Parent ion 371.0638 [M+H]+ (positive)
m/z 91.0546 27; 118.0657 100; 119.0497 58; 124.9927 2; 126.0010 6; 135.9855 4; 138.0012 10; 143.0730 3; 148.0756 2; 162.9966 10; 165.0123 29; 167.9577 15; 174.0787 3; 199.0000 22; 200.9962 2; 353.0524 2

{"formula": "C17H14N4O2S2", "rdbe": "13", "smiles": "Cc1cccc(-c2nc(CSc3nc4sccc4c(=O)n3C)no2)c1", "instrument": "Bruker timsTOF Pro 2", "collision_energy": "40 eV", "ccs": "182.1"}
